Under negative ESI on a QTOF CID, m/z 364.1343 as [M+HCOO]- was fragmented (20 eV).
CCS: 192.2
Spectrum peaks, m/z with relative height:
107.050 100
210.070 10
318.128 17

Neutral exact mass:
319.1354
Annotated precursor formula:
C17H22N3O4S-
Write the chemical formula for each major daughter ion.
318.128 C16H20N3O2S-; 210.070 C9H12N3OS-; 107.050 C7H7O-
The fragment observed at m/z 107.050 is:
C7H7O-
Mass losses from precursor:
CH2O2 (formic acid from the adduct) to 318.128
What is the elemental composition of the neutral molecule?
C16H21N3O2S
IHD?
8
Substructure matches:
urea, benzene ring, thiazole
Q: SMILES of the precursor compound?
Cc1cccc(OCC(C)NC(=O)NC(C)c2nccs2)c1
